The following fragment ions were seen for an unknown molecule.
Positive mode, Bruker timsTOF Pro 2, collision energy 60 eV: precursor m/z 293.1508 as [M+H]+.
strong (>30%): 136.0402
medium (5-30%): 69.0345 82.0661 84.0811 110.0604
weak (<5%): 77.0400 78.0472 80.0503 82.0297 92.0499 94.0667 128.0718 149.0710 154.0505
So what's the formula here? C15H20N2O4. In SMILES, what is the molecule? CCOC(=O)C1CCN(C(=O)c2cc(C3CC3)on2)CC1. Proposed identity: ethyl 1-(5-cyclopropyl-1,2-oxazole-3-carbonyl)piperidine-4-carboxylate.
